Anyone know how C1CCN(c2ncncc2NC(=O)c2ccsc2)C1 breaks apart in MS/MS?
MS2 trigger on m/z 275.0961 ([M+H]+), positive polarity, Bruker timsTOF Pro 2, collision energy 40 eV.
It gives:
70.0664 5 C4H8N+
82.9959 5 C4H3S+
95.0248 5
95.0482 4
109.0641 22
110.9905 100 C5H3OS+
121.0517 11 C5H5N4+
122.0068 4
124.0512 5 C5H6N3O+
134.0722 6 C7H8N3+
135.0671 25 C6H7N4+
136.0750 38
149.0463 11 C6H5N4O+
165.1142 46 C8H13N4+
166.0984 9
177.0126 15
179.0288 5
191.0934 47 C9H11N4O+
204.0235 49 C9H6N3OS+
275.0969 37 C13H15N4OS+
CCS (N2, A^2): 164.0
